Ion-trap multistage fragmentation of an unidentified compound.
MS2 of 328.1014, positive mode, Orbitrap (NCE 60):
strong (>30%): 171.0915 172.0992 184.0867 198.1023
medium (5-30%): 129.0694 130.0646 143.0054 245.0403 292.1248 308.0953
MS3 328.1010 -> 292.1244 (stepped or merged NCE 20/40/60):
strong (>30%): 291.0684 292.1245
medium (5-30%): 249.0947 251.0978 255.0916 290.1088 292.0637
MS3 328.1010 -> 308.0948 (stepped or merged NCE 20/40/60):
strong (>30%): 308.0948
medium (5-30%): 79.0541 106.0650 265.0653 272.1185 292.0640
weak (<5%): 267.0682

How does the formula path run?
C18H16ClFN3+ -(ClH)-> C18H15FN3+
C18H16ClFN3+ -(FH)-> C18H15ClN3+
{"adduct": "[M+H]+", "formula": "C18H15ClFN3", "smiles": "Cc1ccc2c(c1)-c1cc(C)nn1C(c1c(F)cccc1Cl)N2", "name": "5-(2-chloro-6-fluorophenyl)-2,9-dimethyl-5,6-dihydropyrazolo[1,5-c]quinazoline"}
